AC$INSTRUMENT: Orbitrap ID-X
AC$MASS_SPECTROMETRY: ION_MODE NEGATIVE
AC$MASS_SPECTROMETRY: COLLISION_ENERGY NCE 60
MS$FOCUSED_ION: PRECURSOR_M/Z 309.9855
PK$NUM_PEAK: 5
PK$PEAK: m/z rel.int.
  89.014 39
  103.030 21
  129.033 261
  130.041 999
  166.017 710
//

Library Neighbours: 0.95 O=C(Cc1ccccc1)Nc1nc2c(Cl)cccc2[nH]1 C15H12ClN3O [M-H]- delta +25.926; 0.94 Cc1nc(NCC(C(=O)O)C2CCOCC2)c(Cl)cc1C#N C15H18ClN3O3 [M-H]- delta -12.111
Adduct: [M-H]-
Formula: C11H6ClN3O6
Precursor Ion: C11H5ClN3O6-
Fragments: 166.017 C7H5ClN3-; 130.041 C7H4N3-; 129.033 C7H3N3-
Rdbe: 10
Class: Amino acids, peptides, and analogues
Smiles: N#Cc1cc(NC(=O)C(=O)O)c(Cl)c(NC(=O)C(=O)O)c1
Name: Lodoxamide
